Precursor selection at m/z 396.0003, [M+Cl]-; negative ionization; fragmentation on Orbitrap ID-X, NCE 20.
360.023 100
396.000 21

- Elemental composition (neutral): C17H16BrNO3
- Deduce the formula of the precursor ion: C17H16BrClNO3-
- Determine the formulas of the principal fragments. 360.023 C17H15BrNO3-
- Inferred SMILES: O=C(NCC1(O)CCOc2ccccc21)c1cccc(Br)c1
